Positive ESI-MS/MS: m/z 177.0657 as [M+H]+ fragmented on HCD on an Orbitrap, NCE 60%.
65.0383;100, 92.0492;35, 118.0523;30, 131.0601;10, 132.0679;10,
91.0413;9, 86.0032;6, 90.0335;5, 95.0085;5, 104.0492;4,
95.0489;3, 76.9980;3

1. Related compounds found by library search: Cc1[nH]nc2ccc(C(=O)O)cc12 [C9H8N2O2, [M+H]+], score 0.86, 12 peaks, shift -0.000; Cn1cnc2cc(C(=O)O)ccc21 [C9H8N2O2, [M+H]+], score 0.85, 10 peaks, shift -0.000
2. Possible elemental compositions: C9H8N2O2 (-0.9 ppm), C4H9ClN6 (+4.0 ppm)
3. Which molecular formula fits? C9H8N2O2
4. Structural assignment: Cn1nc2ccccc2c1C(=O)O
5. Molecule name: 2-Methyl-2H-indazole-3-carboxylic acid
